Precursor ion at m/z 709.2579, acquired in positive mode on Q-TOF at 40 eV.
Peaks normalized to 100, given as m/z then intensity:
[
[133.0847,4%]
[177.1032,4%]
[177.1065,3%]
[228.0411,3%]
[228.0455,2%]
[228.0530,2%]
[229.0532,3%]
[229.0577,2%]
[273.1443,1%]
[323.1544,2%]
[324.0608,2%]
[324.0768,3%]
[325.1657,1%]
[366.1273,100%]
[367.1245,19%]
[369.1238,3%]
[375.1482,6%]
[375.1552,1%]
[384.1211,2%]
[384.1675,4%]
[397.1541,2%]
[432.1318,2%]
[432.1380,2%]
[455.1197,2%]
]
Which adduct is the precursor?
[2M+Na]+
MONOISOTOPIC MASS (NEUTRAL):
343.1354
Molecular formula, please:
C18H21N3O2S
What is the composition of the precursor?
C36H42N6NaO4S2+
Tentative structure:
C=CCSCC(=O)N1CCN(C(=O)c2cc3ccccc3[nH]2)CC1
